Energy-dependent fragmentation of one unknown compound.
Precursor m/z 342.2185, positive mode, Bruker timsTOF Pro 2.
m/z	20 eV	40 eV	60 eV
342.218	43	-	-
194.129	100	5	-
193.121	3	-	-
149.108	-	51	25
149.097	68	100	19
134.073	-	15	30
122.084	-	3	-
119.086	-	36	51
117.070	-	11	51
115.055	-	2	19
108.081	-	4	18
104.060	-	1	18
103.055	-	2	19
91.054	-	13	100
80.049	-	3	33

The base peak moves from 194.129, C10H16N3O+, at the lowest energy to 91.054, C7H7+, at the highest.
The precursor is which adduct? [M+H]+. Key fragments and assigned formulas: 194.129 C10H16N3O+; 149.108 C9H13N2+; 149.097 C10H13O+; 134.073 C7H8N3+; 119.086 C9H11+; 117.070 C9H9+; 115.055 C9H7+; 108.081 C7H10N+. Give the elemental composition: C20H27N3O2. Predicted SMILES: CCC(c1ccncc1)N(C)C(=O)NC(C)c1cc(C)ccc1OC.
